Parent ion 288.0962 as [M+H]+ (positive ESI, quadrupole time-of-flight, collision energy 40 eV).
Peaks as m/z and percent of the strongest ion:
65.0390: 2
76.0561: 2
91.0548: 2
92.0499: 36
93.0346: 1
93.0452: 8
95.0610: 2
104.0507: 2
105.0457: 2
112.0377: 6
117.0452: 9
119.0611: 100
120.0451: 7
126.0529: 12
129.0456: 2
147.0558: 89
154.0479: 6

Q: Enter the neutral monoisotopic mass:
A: 287.0882
Q: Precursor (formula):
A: C12H13F3N3O2+
Q: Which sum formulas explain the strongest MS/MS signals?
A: 154.0479 C5H7F3NO+; 147.0558 C8H7N2O+; 126.0529 C4H7F3N+; 117.0452 C7H5N2+; 93.0452 C5H5N2+
Q: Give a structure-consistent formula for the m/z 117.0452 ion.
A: C7H5N2+
Q: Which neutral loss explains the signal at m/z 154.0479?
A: C7H6N2O
Q: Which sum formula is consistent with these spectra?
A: C12H12F3N3O2
Q: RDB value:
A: 7
Q: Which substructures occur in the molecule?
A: amide; furan; pyrazole; trifluoromethyl
Q: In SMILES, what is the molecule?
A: CN(CC(F)(F)F)C(=O)Cn1ccc(-c2ccco2)n1
